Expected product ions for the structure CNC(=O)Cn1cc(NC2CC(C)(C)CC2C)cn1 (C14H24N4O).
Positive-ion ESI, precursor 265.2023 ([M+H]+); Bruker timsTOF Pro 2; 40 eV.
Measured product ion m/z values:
Big peaks: 96.057 [C4H6N3+]
Mid-size peaks: 160.113 105.070 81.045 [C4H5N2+] 133.074 155.095 [C6H11N4O+] 99.057 107.075 150.101 151.111 177.138 136.114
Collision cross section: 170.8
